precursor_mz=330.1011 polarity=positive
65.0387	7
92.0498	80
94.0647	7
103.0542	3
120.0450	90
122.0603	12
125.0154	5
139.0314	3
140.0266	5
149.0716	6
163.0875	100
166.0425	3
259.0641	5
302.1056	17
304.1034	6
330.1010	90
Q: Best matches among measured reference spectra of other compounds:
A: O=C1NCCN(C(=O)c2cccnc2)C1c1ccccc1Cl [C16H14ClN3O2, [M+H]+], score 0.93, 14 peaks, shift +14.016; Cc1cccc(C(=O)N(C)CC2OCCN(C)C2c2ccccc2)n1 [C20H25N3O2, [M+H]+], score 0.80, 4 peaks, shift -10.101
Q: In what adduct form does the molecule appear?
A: [M+H]+
Q: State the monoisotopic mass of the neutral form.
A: 329.0931
Q: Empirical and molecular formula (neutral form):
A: C17H16ClN3O2
Q: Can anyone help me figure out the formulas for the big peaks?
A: 302.1056 C16H17ClN3O+; 163.0875 C9H11N2O+; 122.0603 C7H8NO+; 120.0450 C7H6NO+; 92.0498 C6H6N+
Q: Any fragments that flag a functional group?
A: 125.0154 = chlorobenzyl
Q: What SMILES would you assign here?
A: Cc1cncc(C(=O)N2CCNC(=O)C2c2ccccc2Cl)c1
Q: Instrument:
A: Bruker timsTOF Pro 2
Q: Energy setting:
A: stepped 20/40/60 eV
Q: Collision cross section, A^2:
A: 174.0
